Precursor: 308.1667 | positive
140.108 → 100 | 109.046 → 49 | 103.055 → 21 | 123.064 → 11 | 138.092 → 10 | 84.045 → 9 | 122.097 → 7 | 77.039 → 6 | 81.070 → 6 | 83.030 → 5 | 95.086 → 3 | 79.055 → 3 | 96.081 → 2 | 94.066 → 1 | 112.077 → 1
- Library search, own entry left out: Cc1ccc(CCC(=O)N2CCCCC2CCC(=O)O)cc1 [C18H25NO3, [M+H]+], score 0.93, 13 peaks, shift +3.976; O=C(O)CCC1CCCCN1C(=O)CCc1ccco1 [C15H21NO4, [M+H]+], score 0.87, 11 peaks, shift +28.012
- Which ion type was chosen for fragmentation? [M+H]+
- Which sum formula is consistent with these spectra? C17H22FNO3
- Any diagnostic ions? 109.046 = fluorobenzyl
- Enter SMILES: O=C(O)CCC1CCCCN1C(=O)CCc1ccc(F)cc1
- What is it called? 3-{1-[3-(4-fluorophenyl)propanoyl]piperidin-2-yl}propanoic acid
- Which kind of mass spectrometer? Bruker timsTOF Pro 2
- Energy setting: 60 eV
